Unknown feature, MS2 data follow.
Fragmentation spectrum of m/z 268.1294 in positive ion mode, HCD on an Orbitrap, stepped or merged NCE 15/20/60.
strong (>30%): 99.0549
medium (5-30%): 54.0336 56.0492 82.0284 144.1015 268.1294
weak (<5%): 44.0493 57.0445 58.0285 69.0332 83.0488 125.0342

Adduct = [M+H]+
Formula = C12H17N3O4
Groups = urea
Smiles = Cc1cc(NC(=O)NCC2CC3COCC3O2)on1
Name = rac-1-{[(3aR,6aR)-hexahydrofuro[2,3-c]furan-2-yl]methyl}-3-(3-methyl-1,2-oxazol-5-yl)urea
